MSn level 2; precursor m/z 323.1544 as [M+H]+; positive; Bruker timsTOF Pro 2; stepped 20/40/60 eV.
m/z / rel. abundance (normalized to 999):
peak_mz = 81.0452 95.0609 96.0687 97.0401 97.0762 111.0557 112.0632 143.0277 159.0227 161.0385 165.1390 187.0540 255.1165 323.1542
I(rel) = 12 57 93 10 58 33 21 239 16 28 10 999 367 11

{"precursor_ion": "C15H23N4O2S+", "formula": "C15H22N4O2S", "groups": "imidazole; pyrazole", "smiles": "Cc1nc(S(=O)(=O)CCn2cccn2)n(C2CCCC2)c1C", "name": "1-cyclopentyl-4,5-dimethyl-2-[2-(1H-pyrazol-1-yl)ethanesulfonyl]-1H-imidazole"}
